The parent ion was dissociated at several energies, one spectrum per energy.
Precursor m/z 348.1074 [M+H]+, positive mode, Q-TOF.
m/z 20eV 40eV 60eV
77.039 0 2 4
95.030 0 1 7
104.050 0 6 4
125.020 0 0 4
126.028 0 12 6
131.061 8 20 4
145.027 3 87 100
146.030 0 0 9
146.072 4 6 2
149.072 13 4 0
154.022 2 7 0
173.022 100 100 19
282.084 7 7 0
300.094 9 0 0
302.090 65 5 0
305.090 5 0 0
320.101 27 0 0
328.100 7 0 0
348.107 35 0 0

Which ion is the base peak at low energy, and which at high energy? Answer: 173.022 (C8H4F3O+) and 145.027 (C7H4F3+), respectively.
Fragments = 173.022 C8H4F3O+, 145.027 C7H4F3+
Formula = C16H12F3N5O
Smiles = Cc1ccc(-n2cnnn2)cc1NC(=O)c1ccc(C(F)(F)F)cc1
